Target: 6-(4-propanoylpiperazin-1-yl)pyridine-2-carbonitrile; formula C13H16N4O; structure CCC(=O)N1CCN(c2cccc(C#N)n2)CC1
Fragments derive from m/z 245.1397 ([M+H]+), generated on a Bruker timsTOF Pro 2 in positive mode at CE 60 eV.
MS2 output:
tall (> 30 %) at m/z 103.030.
medium (5–30 %) at m/z 76.019, 120.056, 146.072, 119.061, 92.050, 93.046, 144.056.
short (≤ 5 %) at m/z 78.034, 129.045, 156.057, 157.063.
Ion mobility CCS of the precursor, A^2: 158.9
